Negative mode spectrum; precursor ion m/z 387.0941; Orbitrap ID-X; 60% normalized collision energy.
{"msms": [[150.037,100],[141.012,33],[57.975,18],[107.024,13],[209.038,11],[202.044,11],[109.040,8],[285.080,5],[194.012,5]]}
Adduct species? [M-H]-
Based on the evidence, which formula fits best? C18H20N4O2S2
Which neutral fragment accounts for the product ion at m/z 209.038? C9H10N2S
Candidate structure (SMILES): N#Cc1c(NC(=O)C(CC)Sc2nc(=O)cc(C)[nH]2)sc2c1CCCC2
